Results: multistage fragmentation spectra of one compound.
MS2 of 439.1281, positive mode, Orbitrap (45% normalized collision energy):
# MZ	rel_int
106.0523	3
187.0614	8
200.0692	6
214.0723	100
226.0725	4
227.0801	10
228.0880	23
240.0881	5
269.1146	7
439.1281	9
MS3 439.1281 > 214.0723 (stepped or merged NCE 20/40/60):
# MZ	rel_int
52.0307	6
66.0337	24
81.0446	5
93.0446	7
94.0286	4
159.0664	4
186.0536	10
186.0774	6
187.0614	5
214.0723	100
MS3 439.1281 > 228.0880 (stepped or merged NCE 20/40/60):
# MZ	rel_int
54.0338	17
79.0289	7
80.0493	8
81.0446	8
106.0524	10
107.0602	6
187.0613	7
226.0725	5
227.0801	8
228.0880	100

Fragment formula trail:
C21H20ClN6O3+ -(C11H12ClNO2)-> C10H8N5O+
C21H20ClN6O3+ -(C10H10ClNO2)-> C11H10N5O+
Question: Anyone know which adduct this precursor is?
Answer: [M+H]+
Question: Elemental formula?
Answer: C21H19ClN6O3
Question: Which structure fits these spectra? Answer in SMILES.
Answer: O=C(COc1ccc(Cl)cc1)N1CCN(c2ccc3nnc(-c4ccco4)n3n2)CC1
